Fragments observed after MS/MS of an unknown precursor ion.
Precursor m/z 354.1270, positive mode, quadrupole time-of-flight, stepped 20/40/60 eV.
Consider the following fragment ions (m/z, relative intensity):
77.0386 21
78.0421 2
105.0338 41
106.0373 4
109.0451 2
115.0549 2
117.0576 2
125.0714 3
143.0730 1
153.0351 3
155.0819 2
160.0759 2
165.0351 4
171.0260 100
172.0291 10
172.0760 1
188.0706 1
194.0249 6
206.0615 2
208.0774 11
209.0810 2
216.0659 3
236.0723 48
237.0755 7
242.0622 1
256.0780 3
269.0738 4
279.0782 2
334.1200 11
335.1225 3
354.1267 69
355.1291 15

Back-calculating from [M+H]+, 354.1270 - 1.0073 yields a neutral mass of 353.1197 Da.
82 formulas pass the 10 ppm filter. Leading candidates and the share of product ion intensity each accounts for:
C9H17F2N9O2S +0.9 ppm, 93%
C16H17F2N3O4 +2.9 ppm, 94%
C16H20FN3O3S -3.4 ppm, 93%
Result: C16H17F2N3O4 (+2.9 ppm, RDBE 9). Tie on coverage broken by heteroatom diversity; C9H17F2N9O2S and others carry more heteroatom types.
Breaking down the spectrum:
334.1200 C16H17FN3O4+, loss of hydrogen fluoride (FH)
236.0723 C12H11FNO3+, loss of C4H7FN2O
208.0774 C11H11FNO2+, loss of C5H7FN2O2
171.0260 C8H5F2O2+, loss of C8H13N3O2
165.0351 C9H6FO2+, loss of C7H12FN3O2
105.0338 C7H5O+, loss of C9H13F2N3O3
77.0386 C6H5+, loss of C10H13F2N3O4; phenyl
Substructures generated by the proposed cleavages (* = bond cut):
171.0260 *Cc1cccc2c1OC(F)(F)O2
These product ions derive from CCc1nnc(C2CN(Cc3cccc4c3OC(F)(F)O4)CCO2)o1, molecular formula C16H17F2N3O4.
